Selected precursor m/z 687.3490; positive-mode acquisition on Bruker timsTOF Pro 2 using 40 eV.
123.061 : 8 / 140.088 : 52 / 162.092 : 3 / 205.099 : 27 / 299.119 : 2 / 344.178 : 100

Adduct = [2M+H]+
Formula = C19H22FN3O2
Name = N-ethyl-4-[({[2-(3-fluorophenyl)ethyl]carbamoyl}amino)methyl]benzamide
Smiles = CCNC(=O)c1ccc(CNC(=O)NCCc2cccc(F)c2)cc1
